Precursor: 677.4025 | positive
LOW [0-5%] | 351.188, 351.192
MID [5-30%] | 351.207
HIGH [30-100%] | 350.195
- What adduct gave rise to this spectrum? [2M+Na]+
- State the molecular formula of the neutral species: C18H25N5O
- Which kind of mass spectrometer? Bruker timsTOF Pro 2
- Which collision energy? 20 eV
